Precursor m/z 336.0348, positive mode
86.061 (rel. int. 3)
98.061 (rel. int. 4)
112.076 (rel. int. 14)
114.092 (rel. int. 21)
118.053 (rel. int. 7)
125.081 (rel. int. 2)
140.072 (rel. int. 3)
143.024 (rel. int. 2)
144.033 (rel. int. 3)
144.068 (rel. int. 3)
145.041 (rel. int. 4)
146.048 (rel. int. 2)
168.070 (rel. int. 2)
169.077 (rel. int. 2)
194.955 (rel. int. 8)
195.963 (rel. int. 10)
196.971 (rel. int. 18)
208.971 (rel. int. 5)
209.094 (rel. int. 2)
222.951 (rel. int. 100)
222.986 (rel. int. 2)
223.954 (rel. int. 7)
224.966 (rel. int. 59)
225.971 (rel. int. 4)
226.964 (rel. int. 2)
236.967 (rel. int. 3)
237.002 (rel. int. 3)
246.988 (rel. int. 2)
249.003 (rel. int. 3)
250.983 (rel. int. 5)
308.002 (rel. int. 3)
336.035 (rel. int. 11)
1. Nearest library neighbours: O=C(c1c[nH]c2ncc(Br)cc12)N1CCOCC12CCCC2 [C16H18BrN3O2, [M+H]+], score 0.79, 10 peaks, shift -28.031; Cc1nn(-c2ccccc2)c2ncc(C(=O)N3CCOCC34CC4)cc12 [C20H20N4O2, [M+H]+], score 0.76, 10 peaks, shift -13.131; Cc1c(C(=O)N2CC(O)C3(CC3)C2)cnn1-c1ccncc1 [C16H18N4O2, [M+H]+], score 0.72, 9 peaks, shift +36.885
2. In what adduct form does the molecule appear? [M+H]+
3. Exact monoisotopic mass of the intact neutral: 335.0269
4. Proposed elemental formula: C14H14BrN3O2
5. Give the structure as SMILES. O=C(c1c[nH]c2ncc(Br)cc12)N1CCOCC12CC2
6. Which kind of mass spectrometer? Bruker timsTOF Pro 2
7. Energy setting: 40 eV
8. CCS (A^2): 171.7
